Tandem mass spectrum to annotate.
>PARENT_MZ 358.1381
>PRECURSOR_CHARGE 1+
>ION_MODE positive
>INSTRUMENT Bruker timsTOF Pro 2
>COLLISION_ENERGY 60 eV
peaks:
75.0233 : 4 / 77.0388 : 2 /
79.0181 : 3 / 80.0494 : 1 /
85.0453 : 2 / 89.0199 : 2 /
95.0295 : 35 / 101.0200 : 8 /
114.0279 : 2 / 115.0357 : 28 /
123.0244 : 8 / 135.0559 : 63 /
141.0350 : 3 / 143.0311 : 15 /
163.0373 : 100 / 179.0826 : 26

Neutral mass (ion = [M+H]+): 358.1381 - 1.0073 = 357.1308 Da.
Mass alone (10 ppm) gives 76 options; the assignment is C16H18F3N3O3, error +2.2 ppm, RDBE 8.
Going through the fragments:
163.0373 C7H6F3O+, loss of C9H13N3O2
123.0244 C7H4FO+, loss of C9H15F2N3O2
115.0357 C6H5F2+, loss of C10H14FN3O3
101.0200 C5H3F2+, loss of C11H16FN3O3
79.0181 C5H3O+, loss of C11H16F3N3O2
75.0233 C6H3+, loss of C10H16F3N3O3
Give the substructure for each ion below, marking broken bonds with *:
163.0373 *Cc1c(C(F)(F)F)coc1C
79.0181 *c1coc(C)c1*
Confirmed: Cc1occ(C(F)(F)F)c1CNC(=O)c1n[nH]c2c1CC(C)OC2C (C16H18F3N3O3).
